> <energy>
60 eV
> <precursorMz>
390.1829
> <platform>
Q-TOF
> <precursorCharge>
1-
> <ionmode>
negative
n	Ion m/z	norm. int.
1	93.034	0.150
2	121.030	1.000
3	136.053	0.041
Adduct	[M-H]-
Candidate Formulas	C15H27ClFN7O2 (+0.8 ppm), C14H27FN7O3P (+1.2 ppm), C23H25N3O3 (+1.5 ppm), C14H32Cl2FN5O2 (-3.9 ppm), C13H26ClF4N7 (+7.0 ppm); 80 CHNOPSFCl formulas within 10 ppm
Formula	C23H25N3O3
Smiles	COc1ccc(CC(=O)Nc2c(C)c(C3CC3)nn2-c2ccccc2)cc1OC
